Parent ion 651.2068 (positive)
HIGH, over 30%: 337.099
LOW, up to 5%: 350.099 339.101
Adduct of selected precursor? [2M+Na]+. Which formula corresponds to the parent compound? C14H16F2N2O4. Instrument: Bruker timsTOF Pro 2. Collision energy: 40 eV. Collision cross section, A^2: 231.9.
